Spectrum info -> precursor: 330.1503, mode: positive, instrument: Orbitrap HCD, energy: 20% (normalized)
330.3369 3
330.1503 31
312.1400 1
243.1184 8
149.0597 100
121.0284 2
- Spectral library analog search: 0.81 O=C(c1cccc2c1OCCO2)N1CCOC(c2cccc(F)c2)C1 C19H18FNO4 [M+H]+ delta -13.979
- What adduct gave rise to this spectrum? [M+H]+
- Formulas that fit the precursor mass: C11H22ClF2N5O2 (0.0 ppm), C19H20FNO3 (+0.9 ppm), C14H24ClN5S (-3.3 ppm); 24 CHNOPSFCl formulas within 5 ppm
- Anyone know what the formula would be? C19H20FNO3
- For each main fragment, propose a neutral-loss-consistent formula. 149.0597 C9H9O2+
- Report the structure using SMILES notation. CCOc1ccc(C(=O)N2CCOC(c3cccc(F)c3)C2)cc1
